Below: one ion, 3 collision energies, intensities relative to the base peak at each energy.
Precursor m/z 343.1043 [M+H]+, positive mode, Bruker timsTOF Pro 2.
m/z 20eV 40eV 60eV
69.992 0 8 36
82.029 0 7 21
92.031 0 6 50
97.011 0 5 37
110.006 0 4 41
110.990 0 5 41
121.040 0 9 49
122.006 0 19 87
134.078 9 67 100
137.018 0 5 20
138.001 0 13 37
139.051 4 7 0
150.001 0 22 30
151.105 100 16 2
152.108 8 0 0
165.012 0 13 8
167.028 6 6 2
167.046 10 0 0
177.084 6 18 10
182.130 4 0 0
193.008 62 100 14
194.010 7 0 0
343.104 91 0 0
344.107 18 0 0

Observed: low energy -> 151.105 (C6H13F2N2+) base peak; high energy -> 134.078 (C6H10F2N+) base peak.
{"fragments": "193.008 C8H5N2O2S+; 177.084 C7H11F2N2O+; 151.105 C6H13F2N2+; 150.001 C7H4NOS+; 134.078 C6H10F2N+; 122.006 C6H4NS+; 121.040 C6H5N2O+; 92.031 C3H4F2N+", "formula": "C14H16F2N4O2S", "smiles": "O=C(Nc1cc(-c2cccs2)on1)NC1CCN(CC(F)F)C1"}
